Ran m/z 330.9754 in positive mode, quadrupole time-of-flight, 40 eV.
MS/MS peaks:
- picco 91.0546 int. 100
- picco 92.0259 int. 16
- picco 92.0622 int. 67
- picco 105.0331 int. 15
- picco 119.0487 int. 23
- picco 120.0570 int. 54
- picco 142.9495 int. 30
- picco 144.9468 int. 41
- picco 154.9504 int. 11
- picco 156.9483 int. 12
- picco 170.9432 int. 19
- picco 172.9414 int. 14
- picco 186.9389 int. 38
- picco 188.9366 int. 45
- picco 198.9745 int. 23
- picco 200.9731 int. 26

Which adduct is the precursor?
[M+H]+
MONOISOTOPIC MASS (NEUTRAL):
329.9674
Assign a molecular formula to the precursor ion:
C11H12BrN2O3S+
Write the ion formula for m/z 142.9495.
C5H4Br+
MolecularFormula:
C11H11BrN2O3S
Groups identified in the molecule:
benzene ring; imidazole; aryl bromide
Q: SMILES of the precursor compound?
CCOc1cc(S(=O)(=O)n2ccnc2)ccc1Br
